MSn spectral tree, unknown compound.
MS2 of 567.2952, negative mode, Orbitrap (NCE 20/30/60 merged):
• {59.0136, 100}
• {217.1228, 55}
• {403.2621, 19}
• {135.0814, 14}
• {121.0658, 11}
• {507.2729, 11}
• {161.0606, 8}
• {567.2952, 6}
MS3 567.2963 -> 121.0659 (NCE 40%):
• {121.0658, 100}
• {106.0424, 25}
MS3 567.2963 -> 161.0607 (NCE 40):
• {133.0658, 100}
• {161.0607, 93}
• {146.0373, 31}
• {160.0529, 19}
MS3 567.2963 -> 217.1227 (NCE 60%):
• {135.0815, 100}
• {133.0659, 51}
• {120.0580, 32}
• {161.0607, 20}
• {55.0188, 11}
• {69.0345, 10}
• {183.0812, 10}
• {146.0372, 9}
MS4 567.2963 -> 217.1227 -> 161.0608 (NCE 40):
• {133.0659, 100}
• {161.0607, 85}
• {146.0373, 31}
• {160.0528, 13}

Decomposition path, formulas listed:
C33H43O8- -(C25H34O7)-> C8H9O-
C33H43O8- -(C23H34O6)-> C10H9O2-
C33H43O8- -(C19H26O6)-> C14H17O2- -(C4H8)-> C10H9O2-
1. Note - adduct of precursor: [M-H]-
2. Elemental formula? C33H44O8
3. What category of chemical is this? Lipids and lipid-like molecules > Steroids and steroid derivatives > Steroid esters
4. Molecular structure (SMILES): CC(=O)OC1CC2(C)C(CCC3C4(C)C=CC(=O)C(C)C4C(OC(C)=O)C(=O)C32C)C1=C(CCC=C(C)C)C(=O)O
5. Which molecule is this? helvolic acid
